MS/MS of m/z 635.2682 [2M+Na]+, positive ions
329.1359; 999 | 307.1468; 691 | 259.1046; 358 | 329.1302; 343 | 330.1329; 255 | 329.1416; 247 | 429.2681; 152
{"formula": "C16H22N2O2S", "instrument": "Bruker timsTOF Pro 2", "collision_energy": "stepped 20/40/60 eV", "ccs": "240.6"}
